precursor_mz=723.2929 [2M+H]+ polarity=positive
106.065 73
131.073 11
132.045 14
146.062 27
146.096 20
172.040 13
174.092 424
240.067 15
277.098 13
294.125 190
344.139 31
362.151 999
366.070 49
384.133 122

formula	C21H19N3O3
fragments	362.151 C21H20N3O3+, 294.125 C17H16N3O2+, 174.092 C11H12NO+
smiles	O=C(NCc1cccc(NC(=O)C2CC2)c1)c1cc2ccccc2c(=O)[nH]1
instrument	Bruker timsTOF Pro 2
collision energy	20/40/60 eV combined
ccs	250.8
